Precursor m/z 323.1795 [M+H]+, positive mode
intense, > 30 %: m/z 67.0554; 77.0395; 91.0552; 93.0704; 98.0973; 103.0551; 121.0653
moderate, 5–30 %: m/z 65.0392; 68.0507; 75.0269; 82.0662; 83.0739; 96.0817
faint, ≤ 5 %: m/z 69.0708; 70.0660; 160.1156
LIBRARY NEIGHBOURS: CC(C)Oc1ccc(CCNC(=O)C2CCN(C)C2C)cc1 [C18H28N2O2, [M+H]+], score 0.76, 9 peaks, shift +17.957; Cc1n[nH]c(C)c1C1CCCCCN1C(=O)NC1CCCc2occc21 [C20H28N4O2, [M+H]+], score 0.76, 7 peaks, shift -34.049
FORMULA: C17H26N2O2S
SMILES: CCSC1CCC(N(C)C(=O)NCCc2ccc(O)cc2)C1
NAME: 3-[3-(ethylsulfanyl)cyclopentyl]-1-[2-(4-hydroxyphenyl)ethyl]-3-methylurea
INSTRUMENT: Bruker timsTOF Pro 2
COLLISION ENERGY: 60 eV
CCS: 177.0
